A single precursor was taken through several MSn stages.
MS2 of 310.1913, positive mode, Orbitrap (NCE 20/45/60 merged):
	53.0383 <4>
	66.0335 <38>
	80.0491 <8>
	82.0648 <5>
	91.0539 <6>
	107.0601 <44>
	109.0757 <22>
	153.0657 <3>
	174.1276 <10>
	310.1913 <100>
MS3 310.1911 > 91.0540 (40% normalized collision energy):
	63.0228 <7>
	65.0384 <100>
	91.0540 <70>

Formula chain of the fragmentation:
C19H24N3O+ -(C12H17N3O)-> C7H7+
ADDUCT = [M+H]+
FORMULA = C19H23N3O
SMILES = C1(Cc2ccccc2)CCN(C(=O)c2ncnc(C)c2C)CC1
